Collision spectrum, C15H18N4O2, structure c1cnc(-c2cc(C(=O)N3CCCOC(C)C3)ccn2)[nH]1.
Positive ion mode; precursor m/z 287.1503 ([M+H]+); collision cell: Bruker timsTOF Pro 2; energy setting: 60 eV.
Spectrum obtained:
[
117.045: I = 100.0 [C7H5N2+]
144.056: I = 68.4 [C8H6N3+]
119.061: I = 5.1 [C7H7N2+]
92.050: I = 3.7 [C6H6N+]
159.080: I = 3.4
136.040: I = 2.3
103.030: I = 2.2 [C6H3N2+]
]
